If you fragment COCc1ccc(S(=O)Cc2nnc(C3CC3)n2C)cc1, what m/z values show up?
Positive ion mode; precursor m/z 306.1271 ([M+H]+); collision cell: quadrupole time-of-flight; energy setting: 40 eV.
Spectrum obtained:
productMz=81.0450 | y=34; productMz=95.0606 | y=7; productMz=96.0559 | y=4; productMz=96.0685 | y=24; productMz=97.0636 | y=6; productMz=110.0720 | y=5; productMz=111.0788 | y=4; productMz=122.0718 | y=100; productMz=136.0874 | y=80; productMz=137.0951 | y=95
